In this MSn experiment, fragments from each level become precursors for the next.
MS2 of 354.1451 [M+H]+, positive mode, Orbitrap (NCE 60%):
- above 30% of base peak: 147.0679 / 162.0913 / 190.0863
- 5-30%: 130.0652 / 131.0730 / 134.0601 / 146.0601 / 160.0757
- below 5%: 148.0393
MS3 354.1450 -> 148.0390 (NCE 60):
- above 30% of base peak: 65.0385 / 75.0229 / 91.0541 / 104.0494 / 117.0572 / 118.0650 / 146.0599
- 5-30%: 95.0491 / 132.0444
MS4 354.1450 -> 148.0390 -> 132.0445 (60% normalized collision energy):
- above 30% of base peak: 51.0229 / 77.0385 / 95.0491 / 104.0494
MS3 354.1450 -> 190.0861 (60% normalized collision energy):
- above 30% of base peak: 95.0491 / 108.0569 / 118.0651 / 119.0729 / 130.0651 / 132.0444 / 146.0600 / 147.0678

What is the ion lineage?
C19H20N3O4+ -(C11H14N2O2)-> C8H6NO2+ -(O)-> C8H6NO+
C19H20N3O4+ -(C8H8N2O2)-> C11H12NO2+
Which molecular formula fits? C19H19N3O4
Please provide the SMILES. COc1cccc(N2CC(NC(=O)c3cccc(C(N)=O)c3)CC2=O)c1
